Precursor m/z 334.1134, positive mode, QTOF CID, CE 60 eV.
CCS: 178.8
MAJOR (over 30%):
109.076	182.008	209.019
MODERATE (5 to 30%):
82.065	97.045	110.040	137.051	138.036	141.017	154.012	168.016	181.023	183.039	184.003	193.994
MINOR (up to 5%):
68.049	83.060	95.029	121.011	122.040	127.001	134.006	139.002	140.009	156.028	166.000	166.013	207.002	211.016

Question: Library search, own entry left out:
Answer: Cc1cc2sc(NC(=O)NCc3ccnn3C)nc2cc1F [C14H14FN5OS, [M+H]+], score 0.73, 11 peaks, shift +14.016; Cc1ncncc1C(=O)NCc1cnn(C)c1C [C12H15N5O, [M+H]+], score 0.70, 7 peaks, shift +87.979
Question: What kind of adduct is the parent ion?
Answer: [M+H]+
Question: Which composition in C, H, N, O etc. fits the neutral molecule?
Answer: C15H16FN5OS
Question: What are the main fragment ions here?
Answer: 209.019 C9H6FN2OS+, 183.039 C8H8FN2S+, 181.023 C8H6FN2S+, 154.012 C7H5FNS+, 109.076 C6H9N2+
Question: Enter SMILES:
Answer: Cc1cc2sc(NC(=O)NCCc3ccn(C)n3)nc2cc1F
